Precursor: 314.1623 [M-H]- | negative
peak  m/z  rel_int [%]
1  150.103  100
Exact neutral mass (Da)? 315.1695. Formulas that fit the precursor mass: C16H21N5O2 (+0.2 ppm), C15H25NO6 (+4.4 ppm), C15H26ClN3O2 (-5.6 ppm), C12H27ClFN3O3 (-9.3 ppm); 23 CHNOPSFCl formulas within 10 ppm. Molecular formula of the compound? C16H21N5O2. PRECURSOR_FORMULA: C16H20N5O2-. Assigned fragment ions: 150.103 C8H12N3-. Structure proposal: Cc1noc(C2CC2)c1NC(=O)Nc1ccc(C(C)(C)C)nn1. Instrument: Bruker timsTOF Pro 2. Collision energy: 20 eV. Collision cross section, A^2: 199.2.
